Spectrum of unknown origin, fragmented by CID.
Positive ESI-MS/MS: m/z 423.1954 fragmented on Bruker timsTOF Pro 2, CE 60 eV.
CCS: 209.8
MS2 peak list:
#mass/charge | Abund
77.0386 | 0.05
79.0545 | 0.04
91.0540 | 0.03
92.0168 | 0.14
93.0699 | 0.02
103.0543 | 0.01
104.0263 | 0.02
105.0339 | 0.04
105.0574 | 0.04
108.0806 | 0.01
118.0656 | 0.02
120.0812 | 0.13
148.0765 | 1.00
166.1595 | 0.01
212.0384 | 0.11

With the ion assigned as [M+H]+, the free molecule has mass 423.1954 - 1.0073 = 422.1881.
For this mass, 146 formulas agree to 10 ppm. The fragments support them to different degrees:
C14H30N8O3S2 -0.2 ppm, 100%
C19H24F2N6O3 +0.8 ppm, 100%
C17H26F4N6S +1.3 ppm, 100%
C21H30N2O5S +1.4 ppm, 100%
Tied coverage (C21H30N2O5S / C14H30N8O3S2). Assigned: C21H30N2O5S | +1.4 ppm | RDBE 8
Breaking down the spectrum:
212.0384 C9H10NO3S+, loss of C12H21NO2
148.0765 C9H10NO+, loss of C12H21NO4S
120.0812 C8H10N+, loss of C13H21NO5S
105.0574 C7H7N+, loss of C14H24NO5S
105.0339 C7H5O+, loss of C14H26N2O4S; benzoyl
92.0168 C2H6NOS+, loss of C19H25NO4
91.0540 C7H7+, loss of C14H24N2O5S
79.0545 C6H7+, loss of C15H24N2O5S
77.0386 C6H5+, loss of C15H26N2O5S; phenyl
Assigned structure CC12CC(CC(C)(C)C1)N(C(=O)COC(=O)c1ccc(S(=O)(=O)N(C)C)cc1)C2; molecular formula C21H30N2O5S.
